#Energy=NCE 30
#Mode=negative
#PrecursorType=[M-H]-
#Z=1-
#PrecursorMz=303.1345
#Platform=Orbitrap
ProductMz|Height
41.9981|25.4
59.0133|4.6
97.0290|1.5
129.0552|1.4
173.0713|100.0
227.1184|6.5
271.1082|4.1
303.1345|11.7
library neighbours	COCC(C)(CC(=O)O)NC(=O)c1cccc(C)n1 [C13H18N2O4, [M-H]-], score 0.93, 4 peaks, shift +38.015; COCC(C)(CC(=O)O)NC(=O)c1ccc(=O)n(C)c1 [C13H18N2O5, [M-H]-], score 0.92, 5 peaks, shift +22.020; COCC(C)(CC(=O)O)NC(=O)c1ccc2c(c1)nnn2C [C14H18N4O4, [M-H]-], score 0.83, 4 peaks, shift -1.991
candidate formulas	C12H24F3O3P (+0.9 ppm), C10H21N6O3P (+1.6 ppm), C16H20N2O4 (-1.7 ppm), C8H22ClFN6O3 (-2.7 ppm), C9H20N8O2S (-4.0 ppm); 16 CHNOPSFCl formulas within 5 ppm
formula	C16H20N2O4
fragments	271.1082 C15H15N2O3-; 227.1184 C14H15N2O-; 173.0713 C10H9N2O-; 59.0133 C2H3O2-; 41.9981 CNO-
diagnostic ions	59.0133 = acetate or sugar cross-ring ion, 41.9981 = cyanate
groups	carboxylic acid; amide; methoxy; benzene ring; indole
smiles	COCC(C)(CC(=O)O)NC(=O)c1cccc2c1ccn2C
